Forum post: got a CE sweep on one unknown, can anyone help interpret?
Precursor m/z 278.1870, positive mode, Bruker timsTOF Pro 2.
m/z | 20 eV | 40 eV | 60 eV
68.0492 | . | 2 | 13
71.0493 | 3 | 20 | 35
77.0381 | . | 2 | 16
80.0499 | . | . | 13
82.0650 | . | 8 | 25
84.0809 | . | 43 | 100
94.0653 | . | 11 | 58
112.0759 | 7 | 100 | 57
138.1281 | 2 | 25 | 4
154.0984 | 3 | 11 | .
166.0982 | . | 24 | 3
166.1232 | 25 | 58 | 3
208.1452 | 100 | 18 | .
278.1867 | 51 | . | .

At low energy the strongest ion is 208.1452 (C11H18N3O+), but at high energy 84.0809 (C5H10N+) outgrows it.
Adduct	[M+H]+
Fragments	208.1452 C11H18N3O+, 166.0982 C8H12N3O+, 154.0984 C7H12N3O+, 138.1281 C9H16N+, 94.0653 C6H8N+, 84.0809 C5H10N+, 82.0650 C5H8N+, 80.0499 C5H6N+
Formula	C15H23N3O2
Smiles	C1COC(c2noc(C3CCN(CC4CC4)CC3)n2)C1
